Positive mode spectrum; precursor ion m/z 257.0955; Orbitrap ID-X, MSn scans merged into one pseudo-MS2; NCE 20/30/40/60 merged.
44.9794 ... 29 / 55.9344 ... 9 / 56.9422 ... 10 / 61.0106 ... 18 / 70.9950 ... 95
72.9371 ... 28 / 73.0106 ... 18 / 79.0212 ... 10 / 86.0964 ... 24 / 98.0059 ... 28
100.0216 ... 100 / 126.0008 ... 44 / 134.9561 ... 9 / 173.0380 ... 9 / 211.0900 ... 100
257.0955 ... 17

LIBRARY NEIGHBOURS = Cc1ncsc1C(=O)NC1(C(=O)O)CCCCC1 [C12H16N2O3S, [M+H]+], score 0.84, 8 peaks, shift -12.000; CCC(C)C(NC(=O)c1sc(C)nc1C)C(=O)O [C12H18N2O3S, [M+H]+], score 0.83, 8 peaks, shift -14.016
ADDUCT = [M+H]+
CANDIDATE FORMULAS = C11H16N2O3S (+0.2 ppm), C9H18F2N2S2 (+1.1 ppm), C11H13F5O (-1.7 ppm); 13 CHNOPSFCl formulas within 5 ppm
FORMULA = C11H16N2O3S
NEUTRAL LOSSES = CH2O2 (formic acid (or H2O + CO)) to 211.0900
SMILES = Cc1ncsc1C(=O)NC(C(=O)O)C(C)(C)C
